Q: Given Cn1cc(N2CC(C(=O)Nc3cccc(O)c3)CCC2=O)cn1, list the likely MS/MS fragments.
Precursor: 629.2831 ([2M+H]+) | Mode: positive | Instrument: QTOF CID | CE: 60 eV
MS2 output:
m/z 110.0725 <100>(C5H8N3+)  315.1464 <92>(C16H19N4O3+)  178.0991 <28>(C9H12N3O+)  206.0945 <16>  206.0810 <16>(C11H12NO3+)  98.0608 <10>(C5H8NO+)  207.0887 <8>(C9H11N4O2+)
